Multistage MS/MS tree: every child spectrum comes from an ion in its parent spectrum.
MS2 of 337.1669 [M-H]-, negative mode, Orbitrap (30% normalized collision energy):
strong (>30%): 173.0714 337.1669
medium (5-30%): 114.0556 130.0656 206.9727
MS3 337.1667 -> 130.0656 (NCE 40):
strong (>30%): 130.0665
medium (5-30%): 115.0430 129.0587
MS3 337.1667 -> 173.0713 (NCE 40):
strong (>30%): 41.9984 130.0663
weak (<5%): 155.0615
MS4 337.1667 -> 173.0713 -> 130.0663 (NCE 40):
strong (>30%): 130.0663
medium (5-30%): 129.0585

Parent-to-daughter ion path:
C19H21N4O2- -(C10H13N3O2)-> C9H8N-
C19H21N4O2- -(C9H12N2O)-> C10H9N2O- -(CHNO)-> C9H8N-
1. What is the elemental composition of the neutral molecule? C19H22N4O2
2. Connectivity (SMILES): Cc1ccc2[nH]c(C(=O)NC3CCCc4c3cnn4CCO)cc2c1
